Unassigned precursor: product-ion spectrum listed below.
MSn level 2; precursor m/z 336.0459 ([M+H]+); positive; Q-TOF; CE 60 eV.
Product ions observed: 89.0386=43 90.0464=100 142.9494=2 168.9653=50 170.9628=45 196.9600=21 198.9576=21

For [M+H]+ the neutral molecule weighs 336.0459 - 1.0073 = 335.0386.
Allowing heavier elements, C13H14BrN5O fits at +1.3 ppm (RDBE 9).
Peak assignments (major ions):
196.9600 C8H6BrO+, loss of C5H9N5
168.9653 C7H6Br+, loss of C6H9N5O
90.0464 C7H6+, loss of C6H9BrN5O
89.0386 C7H5+, loss of C6H10BrN5O
Which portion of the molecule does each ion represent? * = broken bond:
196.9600 *C(=O)c1ccc(C)cc1Br
168.9653 *c1ccc(C)cc1Br
90.0464 *c1ccc(C)cc1*
89.0386 *c1ccc(C)cc1*
Identity: 2-bromo-N-[(1-cyclopropyl-1H-1,2,3,4-tetrazol-5-yl)methyl]-4-methylbenzamide, C13H14BrN5O, structure Cc1ccc(C(=O)NCc2nnnn2C2CC2)c(Br)c1.
